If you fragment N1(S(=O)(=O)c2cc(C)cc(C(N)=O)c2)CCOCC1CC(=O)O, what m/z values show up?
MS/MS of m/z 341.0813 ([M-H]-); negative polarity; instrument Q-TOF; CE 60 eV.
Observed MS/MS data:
+++ (> 30 %):
134.061 / 155.017
++ (5–30 %):
78.972 / 91.055 / 106.065 / 114.056 / 146.098 / 164.038 / 170.028 / 196.041 / 198.023
+ (≤ 5 %):
103.053
